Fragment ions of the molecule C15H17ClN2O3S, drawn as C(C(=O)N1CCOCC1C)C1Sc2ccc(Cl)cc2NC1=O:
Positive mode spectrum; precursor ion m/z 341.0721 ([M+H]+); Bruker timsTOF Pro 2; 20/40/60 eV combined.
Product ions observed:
102.092|0.24
134.007|0.03
142.973|0.03
169.983|0.67
183.999|0.06
193.984|0.05
197.978|1.00
211.994|0.05
221.978|0.14
239.989|0.74
341.073|0.12
CCS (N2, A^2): 177.1
